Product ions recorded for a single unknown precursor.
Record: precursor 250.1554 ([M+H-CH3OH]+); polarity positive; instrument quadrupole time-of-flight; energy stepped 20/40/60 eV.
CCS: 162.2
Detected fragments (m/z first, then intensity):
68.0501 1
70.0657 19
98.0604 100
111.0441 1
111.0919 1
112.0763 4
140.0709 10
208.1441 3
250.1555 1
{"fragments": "140.0709 C7H10NO2+; 112.0763 C6H10NO+; 98.0604 C5H8NO+; 70.0657 C4H8N+", "formula": "C14H23N3O3", "smiles": "N1(C(C)=O)CCC(c2nc(C(CC)(CC)OC)no2)C1"}
